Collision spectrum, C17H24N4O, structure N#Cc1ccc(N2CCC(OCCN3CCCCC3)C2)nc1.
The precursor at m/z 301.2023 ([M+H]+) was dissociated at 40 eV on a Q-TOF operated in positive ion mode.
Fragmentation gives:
84.081 (7, C5H10N+), 103.030 (11, C6H3N2+), 110.097 (2, C7H12N+), 112.113 (100, C7H14N+), 130.040 (6, C7H4N3+), 130.123 (3, C7H16NO+), 144.056 (4, C8H6N3+), 157.064 (9), 170.072 (5, C10H8N3+), 172.087 (57, C10H10N3+), 188.083 (3, C10H10N3O+), 301.204 (3, C17H25N4O+)
Ion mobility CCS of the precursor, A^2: 170.6
